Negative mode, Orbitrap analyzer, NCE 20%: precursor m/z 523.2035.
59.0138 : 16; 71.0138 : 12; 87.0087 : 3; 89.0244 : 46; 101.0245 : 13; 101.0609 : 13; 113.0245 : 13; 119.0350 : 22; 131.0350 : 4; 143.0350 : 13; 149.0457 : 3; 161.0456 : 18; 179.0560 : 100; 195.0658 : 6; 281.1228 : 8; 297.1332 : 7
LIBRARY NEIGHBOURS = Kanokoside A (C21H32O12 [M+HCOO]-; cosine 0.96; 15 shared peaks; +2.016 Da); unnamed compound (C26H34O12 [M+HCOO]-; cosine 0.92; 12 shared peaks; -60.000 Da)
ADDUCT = [M+HCOO]-
NEUTRAL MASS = 478.2050
CANDIDATE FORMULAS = C21H34O12 (+0.6 ppm), C18H34F3N2O7P (-0.6 ppm), C34H26N2O (+1.6 ppm), C21H33F2N2O6P (+1.8 ppm), C25H32ClFN2O4 (+3.8 ppm); 126 CHNOPSFCl formulas within 5 ppm
FORMULA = C21H34O12
FRAGMENTS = 179.0560 C6H11O6-, 161.0456 C6H9O5-, 143.0350 C6H7O4-, 119.0350 C4H7O4-, 113.0245 C5H5O3-, 101.0245 C4H5O3-, 89.0244 C3H5O3-, 59.0138 C2H3O2-
CLASS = Prenol lipids / Terpene glycosides
SMILES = CC(C)CC(=O)OC1OC=C(COC2OC(CO)C(O)C(O)C2O)C2CC(O)C(O)(CO)C12
NAME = Kanokoside B
MAIN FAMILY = Adoxaceae
